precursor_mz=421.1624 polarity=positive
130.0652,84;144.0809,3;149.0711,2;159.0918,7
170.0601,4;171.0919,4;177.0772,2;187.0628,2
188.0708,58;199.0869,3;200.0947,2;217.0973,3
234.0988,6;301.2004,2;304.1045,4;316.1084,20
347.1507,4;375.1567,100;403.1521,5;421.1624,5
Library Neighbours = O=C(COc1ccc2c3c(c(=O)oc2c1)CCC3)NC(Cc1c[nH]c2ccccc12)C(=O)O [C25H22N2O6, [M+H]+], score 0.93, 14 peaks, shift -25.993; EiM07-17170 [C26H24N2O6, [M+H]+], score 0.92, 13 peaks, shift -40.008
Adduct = [M+H]+
Candidate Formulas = C12H22FN10O4P (+1.0 ppm), C21H20N6O4 (+1.2 ppm), C20H31Cl2FN2S (-4.2 ppm), C20H24N2O8 (+4.4 ppm); 96 CHNOPSFCl formulas within 5 ppm
Formula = C21H20N6O4
Groups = carboxylic acid, amide, benzene ring, indole
Smiles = Cn1nnc(-c2ccc(OCC(=O)NC(Cc3c[nH]c4ccccc34)C(=O)O)cc2)n1
Instrument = Orbitrap ID-X
Collision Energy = NCE 20
